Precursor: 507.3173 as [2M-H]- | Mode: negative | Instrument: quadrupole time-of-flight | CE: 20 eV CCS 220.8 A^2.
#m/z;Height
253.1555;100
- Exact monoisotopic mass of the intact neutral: 254.1630
- Write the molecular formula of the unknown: C13H22N2O3
- Hydrogen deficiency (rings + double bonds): 4
- Structure, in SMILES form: CC1CC2(CCCC2)CN1C(=O)CC(N)C(=O)O
- So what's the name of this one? (2S)-2-amino-4-{3-methyl-2-azaspiro[4.4]nonan-2-yl}-4-oxobutanoic acid
